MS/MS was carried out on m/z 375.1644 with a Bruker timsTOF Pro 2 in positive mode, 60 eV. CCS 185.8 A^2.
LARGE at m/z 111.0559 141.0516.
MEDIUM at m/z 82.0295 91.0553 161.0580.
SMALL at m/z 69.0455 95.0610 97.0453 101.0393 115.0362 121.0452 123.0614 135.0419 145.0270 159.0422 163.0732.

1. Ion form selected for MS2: [M+H]+
2. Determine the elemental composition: C16H21F3N4O3
3. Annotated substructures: methoxy; urea; trifluoromethyl
4. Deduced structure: COC1(C(F)(F)F)CC2CC1CC2NC(=O)N1CC(c2nc(C)no2)C1
